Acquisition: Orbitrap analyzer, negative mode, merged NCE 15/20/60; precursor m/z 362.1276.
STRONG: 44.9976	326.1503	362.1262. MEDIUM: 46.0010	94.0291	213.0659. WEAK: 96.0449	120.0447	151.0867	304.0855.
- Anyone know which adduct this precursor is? [M+Cl]-
- Monoisotopic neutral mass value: 327.1583
- Precursor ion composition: C18H21ClN3O3-
- Which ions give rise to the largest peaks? 326.1503 C18H20N3O3-; 213.0659 C12H9N2O2-; 94.0291 C5H4NO-
- Which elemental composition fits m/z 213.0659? C12H9N2O2-
- Neutral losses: ClH (hydrogen chloride) to 326.1503
- Which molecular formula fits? C18H21N3O3
- Functional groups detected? amide, tertiary amine, benzene ring, pyridine, morpholine
- Resolved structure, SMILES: O=C(Nc1ccccc1)c1ccc(=O)n(CCN2CCOCC2)c1
- Identify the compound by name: 1-[2-(MORPHOLIN-4-YL)ETHYL]-6-OXO-N-PHENYL-1,6-DIHYDROPYRIDINE-3-CARBOXAMIDE
